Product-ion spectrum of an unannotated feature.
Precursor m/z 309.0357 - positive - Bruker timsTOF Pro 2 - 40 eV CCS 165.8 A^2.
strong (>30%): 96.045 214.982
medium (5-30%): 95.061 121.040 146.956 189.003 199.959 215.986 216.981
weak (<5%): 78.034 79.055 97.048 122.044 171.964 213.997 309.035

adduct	[M+H]+
neutral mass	308.0273
formula	C12H13BrN4O
smiles	CC(C)c1n[nH]c(C(=O)Nc2ccncc2)c1Br
